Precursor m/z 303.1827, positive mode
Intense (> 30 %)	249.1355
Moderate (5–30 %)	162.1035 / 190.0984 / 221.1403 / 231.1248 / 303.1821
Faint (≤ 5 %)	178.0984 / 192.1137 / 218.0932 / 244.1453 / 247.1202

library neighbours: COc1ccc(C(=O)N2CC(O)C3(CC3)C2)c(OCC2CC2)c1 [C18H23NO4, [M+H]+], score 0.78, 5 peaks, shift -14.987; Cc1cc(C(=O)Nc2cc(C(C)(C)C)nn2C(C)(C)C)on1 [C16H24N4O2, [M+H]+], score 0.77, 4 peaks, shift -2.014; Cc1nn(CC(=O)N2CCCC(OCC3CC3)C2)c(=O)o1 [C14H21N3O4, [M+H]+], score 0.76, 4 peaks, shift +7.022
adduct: [M+H]+
candidate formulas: C15H27ClN2O2 (-2.3 ppm), C16H22N4O2 (+3.8 ppm), C16H30OS2 (+5.3 ppm), C13H23F5N2 (-9.0 ppm); 18 CHNOPSFCl formulas within 10 ppm
formula: C16H22N4O2
fragments: 249.1355 C12H17N4O2+, 231.1248 C12H15N4O+, 221.1403 C11H17N4O+, 190.0984 C10H12N3O+, 162.1035 C9H12N3+
smiles: CN1CCN(c2cccc(C(=O)N(C)CC3CC3)n2)CC1=O
name: N-(cyclopropylmethyl)-N-methyl-6-(4-methyl-3-oxopiperazin-1-yl)pyridine-2-carboxamide
instrument: Bruker timsTOF Pro 2
collision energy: 20 eV
